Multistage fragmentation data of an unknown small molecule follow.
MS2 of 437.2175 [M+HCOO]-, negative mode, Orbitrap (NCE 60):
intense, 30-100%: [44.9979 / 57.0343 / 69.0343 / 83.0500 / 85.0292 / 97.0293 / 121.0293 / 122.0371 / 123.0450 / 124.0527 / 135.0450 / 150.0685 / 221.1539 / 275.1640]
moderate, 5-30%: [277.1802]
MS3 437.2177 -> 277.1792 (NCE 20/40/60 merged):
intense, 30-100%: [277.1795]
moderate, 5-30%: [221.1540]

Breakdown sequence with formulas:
C23H33O8- -(C6H8O5)-> C17H25O3-
Based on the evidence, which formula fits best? C22H32O6. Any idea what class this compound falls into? Organoheterocyclic compounds > Oxepanes. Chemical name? Epoxyphomalin C. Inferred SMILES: C=C1C(O)C(O)C2(CC3C(C)=CCC4C(C)(C(=O)O)CCCC34C)OC2C1O.
